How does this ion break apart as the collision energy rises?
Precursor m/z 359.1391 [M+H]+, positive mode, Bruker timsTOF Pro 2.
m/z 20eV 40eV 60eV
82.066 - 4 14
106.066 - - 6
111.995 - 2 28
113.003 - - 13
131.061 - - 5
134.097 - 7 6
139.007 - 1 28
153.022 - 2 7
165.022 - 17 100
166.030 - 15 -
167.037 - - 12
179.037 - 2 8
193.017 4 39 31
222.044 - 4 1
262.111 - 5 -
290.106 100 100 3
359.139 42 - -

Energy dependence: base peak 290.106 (C15H17ClN3O+) at low CE -> 165.022 (C8H6ClN2+) at high CE.
Identify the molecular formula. C17H19ClN6O. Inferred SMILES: O=c1cc(CN2CCC(Cn3ccnn3)CC2)nc2ccc(Cl)cn12.
